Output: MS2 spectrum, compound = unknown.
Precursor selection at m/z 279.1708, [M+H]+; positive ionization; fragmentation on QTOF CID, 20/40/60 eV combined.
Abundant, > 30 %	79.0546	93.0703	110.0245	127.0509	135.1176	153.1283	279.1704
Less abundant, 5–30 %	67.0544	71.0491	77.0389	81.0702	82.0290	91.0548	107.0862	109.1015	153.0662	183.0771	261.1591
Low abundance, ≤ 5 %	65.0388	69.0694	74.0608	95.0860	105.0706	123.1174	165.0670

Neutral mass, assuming [M+H]+: 279.1708 - 1.0073 = 278.1635 Da.
Of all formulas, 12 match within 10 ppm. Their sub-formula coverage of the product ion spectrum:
C15H22N2O3 +1.7 ppm, 100%
C9H23N6O2P +5.4 ppm, 80%
C13H19FN6 -7.2 ppm, 71%
C8H19FN8O2 +7.3 ppm, 80%
Formula C15H22N2O3 matches the most product ion signal (+1.7 ppm, 6 rings plus double bonds).
Observed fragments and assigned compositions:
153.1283 C10H17O+, loss of C5H6N2O2
135.1176 C10H15+, loss of C5H8N2O3
127.0509 C5H7N2O2+, loss of C10H16O
93.0703 C7H9+, loss of C8H14N2O3
79.0546 C6H7+, loss of C9H16N2O3
Spectrum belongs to N-{1-oxaspiro[5.5]undecan-4-yl}-2-(1,2-oxazol-3-yl)acetamide (C15H22N2O3); structure given as O=C(Cc1ccon1)NC1CCOC2(CCCCC2)C1.
Mirror-image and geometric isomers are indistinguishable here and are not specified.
